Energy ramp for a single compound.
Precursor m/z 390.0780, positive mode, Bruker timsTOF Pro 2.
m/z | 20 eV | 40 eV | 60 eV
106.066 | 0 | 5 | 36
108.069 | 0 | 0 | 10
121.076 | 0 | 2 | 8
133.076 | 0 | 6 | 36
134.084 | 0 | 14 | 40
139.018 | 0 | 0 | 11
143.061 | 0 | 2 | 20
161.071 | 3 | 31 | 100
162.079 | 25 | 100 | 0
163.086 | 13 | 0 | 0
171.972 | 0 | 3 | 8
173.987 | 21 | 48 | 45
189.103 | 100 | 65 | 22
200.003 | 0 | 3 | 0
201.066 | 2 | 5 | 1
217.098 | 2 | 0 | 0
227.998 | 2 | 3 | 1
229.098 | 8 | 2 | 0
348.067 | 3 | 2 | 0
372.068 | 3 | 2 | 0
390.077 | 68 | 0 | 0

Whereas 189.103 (C11H13N2O+) is the most intense fragment under gentle conditions, 161.071 (C9H9N2O+) prevails under harsh ones.
Which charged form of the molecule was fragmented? [M+H]+. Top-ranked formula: C19H17Cl2N3O2. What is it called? 7-{[1-(3,4-dichlorophenyl)-2-oxopyrrolidin-3-yl]amino}-1,2,3,4-tetrahydroquinolin-2-one. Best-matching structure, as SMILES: O=C1CCc2ccc(NC3CCN(c4ccc(Cl)c(Cl)c4)C3=O)cc2N1.
